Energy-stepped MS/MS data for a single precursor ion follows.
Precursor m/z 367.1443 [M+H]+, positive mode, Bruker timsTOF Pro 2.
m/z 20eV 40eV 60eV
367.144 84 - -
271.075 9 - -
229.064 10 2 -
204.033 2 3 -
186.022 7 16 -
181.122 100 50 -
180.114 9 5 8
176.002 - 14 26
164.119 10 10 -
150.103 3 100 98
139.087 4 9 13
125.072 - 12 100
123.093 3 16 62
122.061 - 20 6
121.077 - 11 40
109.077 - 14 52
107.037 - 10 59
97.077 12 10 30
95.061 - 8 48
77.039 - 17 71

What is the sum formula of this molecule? C16H22N4O4S. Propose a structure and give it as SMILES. O=S(=O)(c1ccc(OCC)nc1)N1CCOC(c2cnn(CC)c2)C1.
